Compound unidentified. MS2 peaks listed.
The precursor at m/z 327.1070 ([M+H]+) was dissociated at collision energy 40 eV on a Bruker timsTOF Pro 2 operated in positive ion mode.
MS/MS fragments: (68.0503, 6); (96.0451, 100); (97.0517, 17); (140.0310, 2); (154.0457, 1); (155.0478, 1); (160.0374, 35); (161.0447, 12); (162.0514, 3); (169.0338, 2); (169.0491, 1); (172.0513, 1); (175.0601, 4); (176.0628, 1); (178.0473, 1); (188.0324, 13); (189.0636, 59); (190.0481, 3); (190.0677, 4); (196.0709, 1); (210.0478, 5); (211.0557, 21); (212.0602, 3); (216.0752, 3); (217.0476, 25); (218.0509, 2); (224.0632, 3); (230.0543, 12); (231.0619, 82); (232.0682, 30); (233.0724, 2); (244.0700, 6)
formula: C14H13F3N4O2
smiles: c1(C)cc(C(F)(F)F)c2c(=O)n(Cc3cc(C)no3)n(C)c2n1
